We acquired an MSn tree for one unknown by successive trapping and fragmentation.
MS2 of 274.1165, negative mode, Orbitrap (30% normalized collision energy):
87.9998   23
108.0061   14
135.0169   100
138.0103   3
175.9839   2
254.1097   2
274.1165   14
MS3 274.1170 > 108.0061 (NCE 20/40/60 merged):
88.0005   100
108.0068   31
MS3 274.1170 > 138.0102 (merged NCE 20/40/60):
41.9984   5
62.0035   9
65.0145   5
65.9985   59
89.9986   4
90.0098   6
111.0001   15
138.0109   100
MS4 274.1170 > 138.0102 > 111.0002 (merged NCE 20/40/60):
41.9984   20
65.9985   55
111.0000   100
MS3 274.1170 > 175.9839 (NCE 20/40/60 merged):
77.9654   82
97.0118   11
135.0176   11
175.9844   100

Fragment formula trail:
C12H15F3N3O- -(C7H14F2)-> C5HFN3O- -(CHN)-> C4FN2O-
- Adduct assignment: [M-H]-
- Composition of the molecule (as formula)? C12H16F3N3O
- Please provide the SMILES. CC(C)C1CC(NC(=O)c2[nH]ncc2C(F)(F)F)C1
